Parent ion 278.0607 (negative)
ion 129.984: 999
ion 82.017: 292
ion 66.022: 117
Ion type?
[M-H]-
Which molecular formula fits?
C12H13N3O3S
Which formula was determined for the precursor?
C12H12N3O3S-
Substructures:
aniline nitrogen, sulfonamide, benzene ring, pyrazole
Top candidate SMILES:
CC1CN(S(=O)(=O)c2cn[nH]c2)c2ccccc2O1
Instrument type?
Bruker timsTOF Pro 2
Which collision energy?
40 eV
Collision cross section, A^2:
156.8
